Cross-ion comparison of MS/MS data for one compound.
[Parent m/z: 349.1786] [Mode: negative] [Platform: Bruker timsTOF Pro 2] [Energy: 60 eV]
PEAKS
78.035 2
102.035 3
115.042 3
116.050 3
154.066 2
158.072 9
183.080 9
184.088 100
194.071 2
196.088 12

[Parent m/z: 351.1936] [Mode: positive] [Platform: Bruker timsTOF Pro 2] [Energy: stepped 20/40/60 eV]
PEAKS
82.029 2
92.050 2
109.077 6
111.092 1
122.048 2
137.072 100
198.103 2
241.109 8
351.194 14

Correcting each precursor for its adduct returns 350.1859 from 349.1786 as [M-H]-; 350.1863 from 351.1936 as [M+H]+.
{"formula": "C19H22N6O", "fragments": "from the [M-H]- precursor, 196.088 C12H10N3-; 184.088 C11H10N3-; 158.072 C9H8N3-", "smiles": "CCc1nn(C)cc1C(=O)N1CCCC1c1nc(-c2ccccc2)n[nH]1"}
